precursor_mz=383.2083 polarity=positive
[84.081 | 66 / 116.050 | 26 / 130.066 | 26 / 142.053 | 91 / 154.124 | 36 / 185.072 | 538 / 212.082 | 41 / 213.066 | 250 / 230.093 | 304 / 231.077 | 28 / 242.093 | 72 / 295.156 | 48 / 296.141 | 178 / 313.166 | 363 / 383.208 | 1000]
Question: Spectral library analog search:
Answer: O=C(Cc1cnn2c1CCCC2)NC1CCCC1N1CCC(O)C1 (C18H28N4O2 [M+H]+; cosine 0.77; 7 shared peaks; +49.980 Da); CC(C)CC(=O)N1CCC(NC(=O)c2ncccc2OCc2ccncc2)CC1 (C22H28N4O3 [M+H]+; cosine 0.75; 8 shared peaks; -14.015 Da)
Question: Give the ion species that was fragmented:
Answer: [M+H]+
Question: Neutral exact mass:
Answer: 382.2005
Question: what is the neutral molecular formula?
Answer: C21H26N4O3
Question: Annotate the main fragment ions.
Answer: 313.166 C17H21N4O2+, 230.093 C12H12N3O2+, 185.072 C11H9N2O+
Question: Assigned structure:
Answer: Cc1cc(=O)c(C(=O)N2CCCC(NC(=O)C(C)C)C2)nn1-c1ccccc1
Question: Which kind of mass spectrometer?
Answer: Bruker timsTOF Pro 2
Question: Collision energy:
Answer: stepped 20/40/60 eV
Question: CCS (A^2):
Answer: 186.7
